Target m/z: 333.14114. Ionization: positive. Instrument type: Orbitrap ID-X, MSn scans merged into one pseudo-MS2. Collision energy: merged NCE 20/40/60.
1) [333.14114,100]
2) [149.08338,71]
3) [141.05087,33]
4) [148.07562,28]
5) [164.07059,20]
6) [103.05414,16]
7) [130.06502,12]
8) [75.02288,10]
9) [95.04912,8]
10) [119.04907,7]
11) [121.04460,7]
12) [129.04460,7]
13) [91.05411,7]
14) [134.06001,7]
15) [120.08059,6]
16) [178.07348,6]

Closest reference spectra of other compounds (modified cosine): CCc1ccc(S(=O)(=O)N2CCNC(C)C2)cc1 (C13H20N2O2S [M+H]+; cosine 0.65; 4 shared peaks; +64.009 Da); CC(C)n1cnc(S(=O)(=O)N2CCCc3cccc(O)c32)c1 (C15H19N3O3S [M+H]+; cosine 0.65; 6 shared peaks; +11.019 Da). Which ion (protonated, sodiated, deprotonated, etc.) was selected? [M+H]+. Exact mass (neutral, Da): 332.1336. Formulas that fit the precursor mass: C18H18F2N2O2 (+0.7 ppm), C11H18F2N8S (-1.4 ppm), C8H16F4N8O2 (+1.9 ppm), C10H25FN4O3S2 (-4.1 ppm), C16H23F2O3P (-4.3 ppm); 32 CHNOPSFCl formulas within 5 ppm. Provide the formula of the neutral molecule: C18H18F2N2O2. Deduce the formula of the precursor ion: C18H19F2N2O2+. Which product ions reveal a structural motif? 91.05411 = benzyl/tropylium. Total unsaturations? 10. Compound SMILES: O=C(NCCc1cccc(F)c1F)c1cc(=O)[nH]c2c1CCCC2.
